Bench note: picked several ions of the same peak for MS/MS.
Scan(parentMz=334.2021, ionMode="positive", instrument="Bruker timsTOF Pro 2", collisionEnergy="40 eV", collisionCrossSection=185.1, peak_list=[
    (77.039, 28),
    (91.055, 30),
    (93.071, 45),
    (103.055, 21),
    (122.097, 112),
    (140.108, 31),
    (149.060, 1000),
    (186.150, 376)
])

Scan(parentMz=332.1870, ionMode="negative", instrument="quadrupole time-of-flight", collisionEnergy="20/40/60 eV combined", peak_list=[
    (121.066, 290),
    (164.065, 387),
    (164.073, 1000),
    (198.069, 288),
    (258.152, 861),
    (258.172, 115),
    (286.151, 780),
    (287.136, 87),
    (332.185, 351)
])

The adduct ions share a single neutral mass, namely 333.1948 from 334.2021 as [M+H]+, 333.1943 from 332.1870 as [M-H]-.
- Chemical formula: C19H27NO4
- Major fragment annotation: from the [M+H]+ precursor, 186.150 C10H20NO2+, 149.060 C9H9O2+, 140.108 C8H14NO+, 122.097 C8H12N+, 93.071 C7H9+
- Write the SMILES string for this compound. c1(CC)ccc(C(=O)N2CCC3(CC2)C(O)CC3OCC)c(O)c1
- Compound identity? 3-ethoxy-7-(4-ethyl-2-hydroxybenzoyl)-7-azaspiro[3.5]nonan-1-ol
